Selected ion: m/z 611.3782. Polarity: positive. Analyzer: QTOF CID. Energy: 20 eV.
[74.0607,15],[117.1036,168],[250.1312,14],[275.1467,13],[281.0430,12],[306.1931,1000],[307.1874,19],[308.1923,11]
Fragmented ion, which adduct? [2M+H]+
Formula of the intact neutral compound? C15H23N5O2
Key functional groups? amide, nitrile, urea
What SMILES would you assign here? N(C(=O)N(C)CCC(=O)NC)c1cc(C#N)cn1C(C)(C)C
